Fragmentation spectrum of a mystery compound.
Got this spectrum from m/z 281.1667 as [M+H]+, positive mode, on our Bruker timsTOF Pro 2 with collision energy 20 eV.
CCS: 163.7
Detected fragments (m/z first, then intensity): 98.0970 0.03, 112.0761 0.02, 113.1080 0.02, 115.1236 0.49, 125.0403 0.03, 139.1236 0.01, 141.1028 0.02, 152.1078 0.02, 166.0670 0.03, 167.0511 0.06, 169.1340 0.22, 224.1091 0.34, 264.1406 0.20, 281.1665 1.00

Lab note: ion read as [M+H]+, so M = 281.1667 - 1.0073 = 280.1594 Da.
At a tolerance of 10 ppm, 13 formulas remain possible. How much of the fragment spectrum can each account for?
C8H21FN8S +0.1 ppm, 93%
C15H21FN2O2 +2.6 ppm, 100%
C10H22ClFN6 +5.6 ppm, 97%
C18H20N2O +6.6 ppm, 94%
C8H18F2N8O +8.1 ppm, 94%
Highest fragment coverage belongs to C15H21FN2O2, which deviates by +2.6 ppm and has RDBE 6.
Fragment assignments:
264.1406 C15H19FNO2+, loss of ammonia (H3N)
224.1091 C12H15FNO2+, loss of C3H7N
169.1340 C9H17N2O+, loss of C6H5FO
167.0511 C9H8FO2+, loss of C6H14N2
115.1236 C6H15N2+, loss of C9H7FO2
The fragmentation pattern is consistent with CC1CN(C(=O)CCOc2ccc(F)cc2)CC(C)N1, formula C15H21FN2O2.
